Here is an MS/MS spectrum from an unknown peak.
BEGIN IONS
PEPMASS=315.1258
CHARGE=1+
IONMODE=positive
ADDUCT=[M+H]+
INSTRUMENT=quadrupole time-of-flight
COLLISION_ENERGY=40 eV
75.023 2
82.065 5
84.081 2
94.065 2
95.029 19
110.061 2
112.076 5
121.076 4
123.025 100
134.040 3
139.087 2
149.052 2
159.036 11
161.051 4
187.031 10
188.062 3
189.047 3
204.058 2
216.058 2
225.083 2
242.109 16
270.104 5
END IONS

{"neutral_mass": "314.1179", "precursor_ion": "C16H16FN4O2+", "formula": "C16H15FN4O2", "smiles": "N#Cc1nc(-c2ccc(F)cc2)oc1N1CCC(C(N)=O)CC1", "name": "1-[4-cyano-2-(4-fluorophenyl)-1,3-oxazol-5-yl]piperidine-4-carboxamide"}
